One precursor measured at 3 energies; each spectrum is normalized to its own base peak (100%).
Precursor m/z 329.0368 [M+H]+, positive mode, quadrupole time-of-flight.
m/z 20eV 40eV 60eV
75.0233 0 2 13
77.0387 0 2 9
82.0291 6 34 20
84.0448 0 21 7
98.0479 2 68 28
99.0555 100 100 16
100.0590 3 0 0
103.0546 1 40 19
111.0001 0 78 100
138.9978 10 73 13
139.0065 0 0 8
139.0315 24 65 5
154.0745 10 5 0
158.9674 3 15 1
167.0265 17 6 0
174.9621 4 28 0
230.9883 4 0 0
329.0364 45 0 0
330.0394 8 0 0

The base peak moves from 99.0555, C4H7N2O+, at the lowest energy to 111.0001, C6H4Cl+, at the highest.
formula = C13H13ClN2O4S
smiles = Cc1cc(NC(=O)C(C)S(=O)(=O)c2ccccc2Cl)on1
